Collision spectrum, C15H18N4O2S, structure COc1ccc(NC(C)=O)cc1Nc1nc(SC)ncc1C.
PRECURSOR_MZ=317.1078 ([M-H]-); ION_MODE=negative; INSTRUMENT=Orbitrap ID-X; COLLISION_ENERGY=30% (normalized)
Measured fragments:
- large (above 30% of base peak): 287.0593 [C13H11N4O2S-]	302.0828 [C14H14N4O2S-]	44.9976	317.1061 [C15H17N4O2S-]
- medium (5-30%): 301.0751 [C14H13N4O2S-]	239.0924 [C13H11N4O-]	284.0724 [C14H12N4OS-]	269.0492 [C13H9N4OS-]	253.0717 [C13H9N4O2-]	228.0764	57.9750	170.0630	239.0564	260.0726
